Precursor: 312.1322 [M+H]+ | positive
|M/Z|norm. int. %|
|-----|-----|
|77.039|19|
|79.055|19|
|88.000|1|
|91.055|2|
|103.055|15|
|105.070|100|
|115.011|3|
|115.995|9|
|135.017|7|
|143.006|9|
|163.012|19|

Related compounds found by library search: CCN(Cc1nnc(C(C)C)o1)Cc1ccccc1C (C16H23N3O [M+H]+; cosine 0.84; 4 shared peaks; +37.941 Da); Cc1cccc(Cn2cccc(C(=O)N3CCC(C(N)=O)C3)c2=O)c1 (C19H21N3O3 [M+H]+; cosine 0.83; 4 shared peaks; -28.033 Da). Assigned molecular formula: C15H16F3N3O. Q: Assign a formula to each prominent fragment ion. 163.012 C5H2F3N2O+; 105.070 C8H9+; 103.055 C8H7+. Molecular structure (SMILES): Cc1ccccc1CC(C)NC(=O)c1nc[nH]c1C(F)(F)F. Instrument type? Bruker timsTOF Pro 2. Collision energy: 60 eV. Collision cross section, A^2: 162.9.
